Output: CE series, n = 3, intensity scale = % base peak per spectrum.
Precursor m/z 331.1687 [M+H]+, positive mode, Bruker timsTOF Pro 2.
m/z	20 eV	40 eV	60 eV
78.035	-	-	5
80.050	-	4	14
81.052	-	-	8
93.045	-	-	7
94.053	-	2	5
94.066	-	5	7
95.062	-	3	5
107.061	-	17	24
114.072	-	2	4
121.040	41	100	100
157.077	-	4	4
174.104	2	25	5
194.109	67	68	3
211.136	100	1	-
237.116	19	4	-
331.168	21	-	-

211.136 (C10H16FN4+) dominates at low energy and 121.040 (C6H5N2O+) at high energy.
Q: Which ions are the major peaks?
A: 237.116 C11H14FN4O+, 211.136 C10H16FN4+, 194.109 C10H13FN3+, 174.104 C7H13FN3O+, 121.040 C6H5N2O+
Q: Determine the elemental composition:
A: C16H19FN6O
Q: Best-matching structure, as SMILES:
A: O=C(NCC1CC(F)CN1Cc1ncccn1)Nc1cccnc1
Q: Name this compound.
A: 3-{[(2S,4S)-4-fluoro-1-[(pyrimidin-2-yl)methyl]pyrrolidin-2-yl]methyl}-1-(pyridin-3-yl)urea
